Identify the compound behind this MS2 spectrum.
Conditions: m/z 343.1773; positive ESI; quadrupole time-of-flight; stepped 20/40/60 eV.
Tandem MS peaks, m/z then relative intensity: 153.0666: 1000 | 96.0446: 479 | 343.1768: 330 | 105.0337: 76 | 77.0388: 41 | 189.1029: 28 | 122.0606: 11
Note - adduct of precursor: [M+H]+. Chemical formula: C18H22N4O3. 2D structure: N1CCC(N(Cc2cn(C)c(=O)n(C)c2=O)C(=O)c2ccccc2)C1.
